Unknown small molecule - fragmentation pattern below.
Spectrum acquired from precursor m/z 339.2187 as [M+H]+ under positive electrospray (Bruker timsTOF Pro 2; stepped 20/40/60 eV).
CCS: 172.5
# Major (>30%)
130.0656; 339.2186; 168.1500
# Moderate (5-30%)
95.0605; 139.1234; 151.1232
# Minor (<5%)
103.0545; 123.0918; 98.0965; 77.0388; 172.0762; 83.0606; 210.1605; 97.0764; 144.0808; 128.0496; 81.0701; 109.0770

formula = C20H26N4O
smiles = CC(C)C(CNC(=O)CCc1c[nH]c2ccccc12)c1ccnn1C
name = 3-(1H-indol-3-yl)-N-[3-methyl-2-(1-methyl-1H-pyrazol-5-yl)butyl]propanamide
